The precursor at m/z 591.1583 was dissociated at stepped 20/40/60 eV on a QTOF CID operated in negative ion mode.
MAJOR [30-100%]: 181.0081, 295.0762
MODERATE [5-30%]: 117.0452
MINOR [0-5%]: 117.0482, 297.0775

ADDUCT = [2M-H]-
FORMULA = C13H16N2O4S
SMILES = C(#N)c1cccc(S(=O)(=O)NCC(C)(CC)C(=O)O)c1
NAME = 2-[(3-cyanobenzenesulfonamido)methyl]-2-methylbutanoic acid
